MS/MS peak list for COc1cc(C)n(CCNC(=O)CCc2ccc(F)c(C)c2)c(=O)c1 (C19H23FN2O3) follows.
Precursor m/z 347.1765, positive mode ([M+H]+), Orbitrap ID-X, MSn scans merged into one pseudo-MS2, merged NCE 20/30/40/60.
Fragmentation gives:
77.0385 : 0.28 [C6H5+] | 95.0491 : 0.13 | 103.0541 : 0.19 [C8H7+] | 123.0603 : 1.00 [C8H8F+] | 140.0705 : 0.17 [C7H10NO2+] | 164.0870 : 0.16 [C10H11FN+] | 166.0863 : 0.16 [C9H12NO2+] | 208.1132 : 0.28 [C12H15FNO+]
